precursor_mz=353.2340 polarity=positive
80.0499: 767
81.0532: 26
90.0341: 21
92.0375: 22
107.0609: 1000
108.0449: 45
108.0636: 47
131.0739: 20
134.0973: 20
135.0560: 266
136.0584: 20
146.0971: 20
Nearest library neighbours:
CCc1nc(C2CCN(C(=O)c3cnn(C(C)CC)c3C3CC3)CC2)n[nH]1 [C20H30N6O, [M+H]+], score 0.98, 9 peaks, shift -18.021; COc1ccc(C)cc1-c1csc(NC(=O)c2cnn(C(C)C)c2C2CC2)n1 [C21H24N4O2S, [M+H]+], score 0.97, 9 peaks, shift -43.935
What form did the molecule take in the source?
[M+H]+
Candidate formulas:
C18H37FOS2 (-0.7 ppm), C21H28N4O (+1.2 ppm), C18H34F2O2S (+5.6 ppm); 27 CHNOPSFCl formulas within 10 ppm
What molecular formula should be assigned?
C21H28N4O
Tentative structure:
CCC(C)n1ncc(C(=O)N2CCN(C)c3ccccc3C2)c1C1CC1
Which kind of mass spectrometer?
Bruker timsTOF Pro 2
CE:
60 eV
Collision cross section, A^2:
185.7
